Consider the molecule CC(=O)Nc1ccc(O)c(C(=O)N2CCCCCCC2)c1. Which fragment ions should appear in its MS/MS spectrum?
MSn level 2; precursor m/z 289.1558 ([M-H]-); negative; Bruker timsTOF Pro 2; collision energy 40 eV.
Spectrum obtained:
107.038:874 108.046:152 120.046:76 134.025:207 148.040:98 149.049:384 150.056:999 178.051:133 245.129:54 246.138:585 247.146:71 289.157:713
CCS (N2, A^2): 173.4
